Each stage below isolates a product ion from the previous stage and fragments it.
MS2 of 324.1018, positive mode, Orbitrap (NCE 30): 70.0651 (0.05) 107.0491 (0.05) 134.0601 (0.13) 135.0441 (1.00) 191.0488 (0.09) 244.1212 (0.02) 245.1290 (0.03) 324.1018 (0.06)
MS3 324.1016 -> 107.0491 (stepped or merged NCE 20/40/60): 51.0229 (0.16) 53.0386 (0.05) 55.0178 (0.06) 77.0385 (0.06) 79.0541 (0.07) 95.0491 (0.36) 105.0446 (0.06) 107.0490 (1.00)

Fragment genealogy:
C14H18N3O4S+ -(C7H11N3O3S)-> C7H7O+
Precursor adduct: [M+H]+. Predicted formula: C14H17N3O4S. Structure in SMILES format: CCn1cc(S(=O)(=O)NCc2ccc(C(=O)O)cc2)nc1C.
